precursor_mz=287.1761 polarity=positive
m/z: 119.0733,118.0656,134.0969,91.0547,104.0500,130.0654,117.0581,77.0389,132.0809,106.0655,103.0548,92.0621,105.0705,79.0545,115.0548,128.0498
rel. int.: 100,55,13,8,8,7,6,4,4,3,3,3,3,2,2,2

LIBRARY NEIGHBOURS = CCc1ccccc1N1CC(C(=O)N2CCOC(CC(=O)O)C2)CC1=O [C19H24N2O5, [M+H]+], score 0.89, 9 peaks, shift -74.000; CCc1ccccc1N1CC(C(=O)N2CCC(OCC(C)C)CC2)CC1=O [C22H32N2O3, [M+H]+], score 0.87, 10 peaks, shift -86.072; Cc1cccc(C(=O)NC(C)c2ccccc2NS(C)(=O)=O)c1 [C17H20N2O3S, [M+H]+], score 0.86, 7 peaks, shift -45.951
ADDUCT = [M+H]+
FORMULA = C17H22N2O2
DIAGNOSTIC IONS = 91.0547 = benzyl/tropylium, 77.0389 = phenyl
GROUPS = amide, lactam, benzene ring
SMILES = CCc1ccccc1N1CC(C(=O)NC2CC2C)CC1=O
INSTRUMENT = Bruker timsTOF Pro 2
COLLISION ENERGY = 60 eV
CCS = 170.8
